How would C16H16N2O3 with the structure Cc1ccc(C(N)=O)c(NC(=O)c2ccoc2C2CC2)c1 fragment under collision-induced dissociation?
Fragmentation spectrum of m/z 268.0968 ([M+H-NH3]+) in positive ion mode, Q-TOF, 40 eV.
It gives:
strong (>30%): 77.039 79.055 104.050 107.050 135.045 160.040
medium (5-30%): 184.077 194.097 212.071
weak (<5%): 91.055 129.071 156.081 179.073 222.091 240.066 250.087
